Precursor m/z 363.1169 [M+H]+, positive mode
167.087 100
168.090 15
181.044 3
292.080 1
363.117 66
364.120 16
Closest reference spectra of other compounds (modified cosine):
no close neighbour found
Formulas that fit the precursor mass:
C14H23F4O2PS (+1.0 ppm), C21H18N2O2S (+2.0 ppm), C23H16F2O2 (-6.1 ppm), C22H19O3P (+6.7 ppm), C17H22Cl2F2N2 (-8.8 ppm); 123 CHNOPSFCl formulas within 10 ppm
Write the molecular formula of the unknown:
C21H18N2O2S
Precursor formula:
C21H19N2O2S+
Output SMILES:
O=c1c2sccc2ncn1CCOC(c1ccccc1)c1ccccc1
Instrument:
Bruker timsTOF Pro 2
Energy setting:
20 eV
Collision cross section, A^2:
182.4
